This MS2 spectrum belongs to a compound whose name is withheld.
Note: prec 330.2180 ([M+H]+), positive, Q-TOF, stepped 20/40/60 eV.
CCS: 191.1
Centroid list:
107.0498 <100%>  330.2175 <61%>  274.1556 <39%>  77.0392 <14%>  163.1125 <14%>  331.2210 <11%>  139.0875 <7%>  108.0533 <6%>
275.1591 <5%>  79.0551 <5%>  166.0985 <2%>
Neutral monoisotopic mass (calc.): 329.2103
Proposed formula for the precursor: C19H28N3O2+
Fragment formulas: 274.1556 C15H20N3O2+; 163.1125 C11H15O+; 139.0875 C7H11N2O+; 107.0498 C7H7O+; 79.0551 C6H7+; 77.0392 C6H5+
Give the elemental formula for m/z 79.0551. C6H7+
What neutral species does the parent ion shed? C4H8 (butene) to 274.1556
Which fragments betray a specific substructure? 77.0392 = phenyl
Top-ranked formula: C19H27N3O2
DBE: 8
What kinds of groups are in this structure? tertiary amine, benzene ring, piperidine
Write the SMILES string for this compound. Cc1nnc(C2CCCN(Cc3cccc(OC(C)(C)C)c3)C2)o1
